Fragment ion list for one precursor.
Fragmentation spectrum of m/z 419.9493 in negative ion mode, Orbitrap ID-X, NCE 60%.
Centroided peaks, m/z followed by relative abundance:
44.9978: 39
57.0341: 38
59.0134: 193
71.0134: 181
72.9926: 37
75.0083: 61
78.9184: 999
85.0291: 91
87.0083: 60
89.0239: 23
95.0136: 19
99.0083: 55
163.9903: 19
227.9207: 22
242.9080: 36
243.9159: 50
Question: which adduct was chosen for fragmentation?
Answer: [M-H]-
Question: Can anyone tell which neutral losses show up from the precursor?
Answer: C6H8O6 (an anhydro-hexuronic acid) to 243.9159
Question: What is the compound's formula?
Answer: C14H13BrClNO7
Question: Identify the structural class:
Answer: Carbohydrates and carbohydrate conjugates
Question: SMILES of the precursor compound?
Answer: OC1C(O)C(Oc2c[nH]c3ccc(Br)c(Cl)c23)OC(C(=O)O)C1O
